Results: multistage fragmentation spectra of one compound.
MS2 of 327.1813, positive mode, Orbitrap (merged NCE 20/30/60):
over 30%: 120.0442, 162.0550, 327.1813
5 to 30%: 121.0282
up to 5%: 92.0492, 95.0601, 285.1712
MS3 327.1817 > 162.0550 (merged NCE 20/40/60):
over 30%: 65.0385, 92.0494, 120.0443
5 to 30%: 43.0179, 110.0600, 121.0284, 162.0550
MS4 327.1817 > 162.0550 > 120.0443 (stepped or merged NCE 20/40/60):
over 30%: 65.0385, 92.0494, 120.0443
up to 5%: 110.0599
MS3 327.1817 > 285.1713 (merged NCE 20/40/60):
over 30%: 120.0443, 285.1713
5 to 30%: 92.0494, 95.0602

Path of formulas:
C18H23N4O2+ -(C9H15N3)-> C9H8NO2+ -(C2H2O)-> C7H6NO+
C18H23N4O2+ -(C2H2O)-> C16H21N4O+
{"adduct": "[M+H]+", "formula": "C18H22N4O2", "smiles": "CC(=O)Nc1ccc(C(=O)N2CCCC(c3cnn(C)c3)C2)cc1"}
